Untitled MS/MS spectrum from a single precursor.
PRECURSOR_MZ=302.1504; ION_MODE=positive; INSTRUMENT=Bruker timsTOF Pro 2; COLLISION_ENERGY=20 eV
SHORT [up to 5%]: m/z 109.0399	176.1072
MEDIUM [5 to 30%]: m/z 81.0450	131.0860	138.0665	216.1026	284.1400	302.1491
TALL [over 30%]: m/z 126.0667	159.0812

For [M+H]+ the neutral molecule weighs 302.1504 - 1.0073 = 301.1431.
Formula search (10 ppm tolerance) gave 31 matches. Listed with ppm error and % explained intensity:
C16H19N3O3 +1.6 ppm, 100%
C10H20N7O2P +5.0 ppm, 100%
C9H16FN9O2 +6.7 ppm, 93%
Coverage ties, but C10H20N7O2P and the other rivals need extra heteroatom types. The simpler C16H19N3O3 is right (+1.6 ppm; RDBE 9).
Working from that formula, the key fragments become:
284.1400 C16H18N3O2+, loss of water (H2O)
216.1026 C13H14NO2+, loss of C3H6N2O
159.0812 C11H11O+, loss of C5H9N3O2
138.0665 C6H8N3O+, loss of C10H12O2
131.0860 C10H11+, loss of C6H9N3O3
126.0667 C5H8N3O+, loss of C11H12O2
109.0399 C5H5N2O+, loss of C11H15NO2
81.0450 C4H5N2+, loss of C12H15NO3
Hit: 2-[(3-methylphenyl)methyl]-3-[2-(1H-pyrazol-1-yl)acetamido]propanoic acid, C16H19N3O3, Cc1cccc(CC(CNC(=O)Cn2cccn2)C(=O)O)c1
Stereo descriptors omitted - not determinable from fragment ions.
